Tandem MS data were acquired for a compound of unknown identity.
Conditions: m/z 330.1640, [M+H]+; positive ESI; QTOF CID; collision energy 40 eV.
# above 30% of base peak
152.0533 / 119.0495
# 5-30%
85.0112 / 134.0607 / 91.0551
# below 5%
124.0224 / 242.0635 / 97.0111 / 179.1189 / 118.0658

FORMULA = C18H23N3OS
SMILES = CC(NC(=O)c1cccc(CN(C)C)c1)c1csc(C2CC2)n1
